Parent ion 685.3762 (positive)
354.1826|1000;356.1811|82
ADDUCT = [2M+Na]+
FORMULA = C15H29N3O3S
INSTRUMENT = Bruker timsTOF Pro 2
COLLISION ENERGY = stepped 20/40/60 eV
CCS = 251.8
